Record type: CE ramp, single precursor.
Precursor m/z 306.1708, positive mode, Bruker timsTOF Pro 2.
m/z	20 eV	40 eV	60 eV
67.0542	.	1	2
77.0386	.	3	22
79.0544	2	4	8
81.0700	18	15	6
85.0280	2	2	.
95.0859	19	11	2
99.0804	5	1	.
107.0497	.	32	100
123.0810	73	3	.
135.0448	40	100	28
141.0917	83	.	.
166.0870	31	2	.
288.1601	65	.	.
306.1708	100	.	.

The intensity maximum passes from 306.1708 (C17H24NO4+) at low energy to 107.0497 (C7H7O+) at high energy.
Adduct	[M+H]+
Fragments	288.1601 C17H22NO3+, 166.0870 C9H12NO2+, 141.0917 C8H13O2+, 135.0448 C8H7O2+, 123.0810 C8H11O+, 107.0497 C7H7O+, 95.0859 C7H11+, 81.0700 C6H9+
Formula	C17H23NO4
Smiles	CC1CCC(CCC(=O)N(C)Cc2ccc(C(=O)O)cc2)O1
